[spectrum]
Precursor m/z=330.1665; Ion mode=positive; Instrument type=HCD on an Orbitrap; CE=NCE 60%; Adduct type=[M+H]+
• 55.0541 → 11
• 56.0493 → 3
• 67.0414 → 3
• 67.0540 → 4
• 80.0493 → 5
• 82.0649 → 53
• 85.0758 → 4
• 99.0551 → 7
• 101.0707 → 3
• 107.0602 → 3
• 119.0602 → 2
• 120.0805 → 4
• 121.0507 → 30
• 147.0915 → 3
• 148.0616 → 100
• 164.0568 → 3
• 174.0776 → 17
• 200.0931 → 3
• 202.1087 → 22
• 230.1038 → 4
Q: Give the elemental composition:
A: C15H19N7O2
Q: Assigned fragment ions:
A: 202.1087 C10H12N5+, 174.0776 C8H8N5+, 148.0616 C6H6N5+, 121.0507 C5H5N4+, 82.0649 C5H8N+
Q: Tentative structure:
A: O=C1CN(C(=O)C2CCN(c3ccc4nncn4n3)CC2)CCN1
